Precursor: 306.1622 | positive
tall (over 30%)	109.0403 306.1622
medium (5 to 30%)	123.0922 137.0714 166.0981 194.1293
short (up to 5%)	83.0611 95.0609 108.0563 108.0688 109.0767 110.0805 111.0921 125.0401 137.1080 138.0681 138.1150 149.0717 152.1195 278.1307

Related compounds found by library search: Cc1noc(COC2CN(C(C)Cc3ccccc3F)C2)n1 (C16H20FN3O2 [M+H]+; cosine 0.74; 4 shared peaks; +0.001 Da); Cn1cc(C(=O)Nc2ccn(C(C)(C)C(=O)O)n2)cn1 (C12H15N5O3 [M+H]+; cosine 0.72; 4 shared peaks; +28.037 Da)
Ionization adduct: [M+H]+
Elemental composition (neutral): C16H20FN3O2
Label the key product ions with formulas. 194.1293 C10H16N3O+, 137.0714 C7H9N2O+, 111.0921 C6H11N2+
Groups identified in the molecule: amide; benzene ring; pyrazole; aryl fluoride
Inferred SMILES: CCn1nc(C)cc1C(=O)NCC(C)Oc1cccc(F)c1
Which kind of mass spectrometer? Bruker timsTOF Pro 2
Which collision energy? 20/40/60 eV combined
